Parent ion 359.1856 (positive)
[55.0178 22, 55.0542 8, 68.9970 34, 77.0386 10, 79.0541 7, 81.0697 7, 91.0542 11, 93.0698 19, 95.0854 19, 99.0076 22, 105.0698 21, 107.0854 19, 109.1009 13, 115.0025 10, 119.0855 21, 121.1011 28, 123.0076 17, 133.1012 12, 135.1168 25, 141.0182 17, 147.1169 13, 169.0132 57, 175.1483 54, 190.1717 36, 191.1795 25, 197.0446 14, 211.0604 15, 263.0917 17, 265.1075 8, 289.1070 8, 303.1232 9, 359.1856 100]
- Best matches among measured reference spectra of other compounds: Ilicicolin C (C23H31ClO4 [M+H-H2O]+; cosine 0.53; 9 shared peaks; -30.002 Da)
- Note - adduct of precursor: [M+H-H2O]+
- Candidate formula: C21H28O6
- Annotate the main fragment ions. 190.1717 C14H22+; 175.1483 C13H19+; 169.0132 C7H5O5+
- Molecule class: Naphthopyrans
- Output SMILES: CC12CCC3C(C)(C)C(O)CCC3(C)C1Cc1c(oc(C(=O)O)cc1=O)O2
- Instrument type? Orbitrap ID-X, MSn scans merged into one pseudo-MS2
- Energy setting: stepped or merged NCE 20/30/40/60
